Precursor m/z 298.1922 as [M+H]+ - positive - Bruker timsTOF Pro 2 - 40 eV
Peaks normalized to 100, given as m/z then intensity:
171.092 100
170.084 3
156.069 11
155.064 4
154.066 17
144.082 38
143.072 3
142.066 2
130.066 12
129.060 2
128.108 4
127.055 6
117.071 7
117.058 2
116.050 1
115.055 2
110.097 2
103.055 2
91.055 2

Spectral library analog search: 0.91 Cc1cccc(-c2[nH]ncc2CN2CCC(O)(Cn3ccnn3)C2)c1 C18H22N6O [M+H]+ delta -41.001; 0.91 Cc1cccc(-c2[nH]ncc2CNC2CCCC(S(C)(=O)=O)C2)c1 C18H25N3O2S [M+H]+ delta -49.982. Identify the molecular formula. C18H23N3O. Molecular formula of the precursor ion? C18H24N3O+. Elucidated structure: Cc1cccc(-c2[nH]ncc2CN2CC(C3CCOC3)C2)c1. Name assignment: 5-(3-methylphenyl)-4-{[3-(oxolan-3-yl)azetidin-1-yl]methyl}-1H-pyrazole.
